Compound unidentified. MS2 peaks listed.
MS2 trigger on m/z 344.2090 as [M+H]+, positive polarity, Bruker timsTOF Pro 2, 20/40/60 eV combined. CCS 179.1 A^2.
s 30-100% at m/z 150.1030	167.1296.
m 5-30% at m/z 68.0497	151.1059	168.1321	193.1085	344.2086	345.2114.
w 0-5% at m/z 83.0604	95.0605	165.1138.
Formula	C18H25N5O2
Smiles	CCc1nc2n(n1)CCCC2NC(=O)NCCOc1ccccc1C
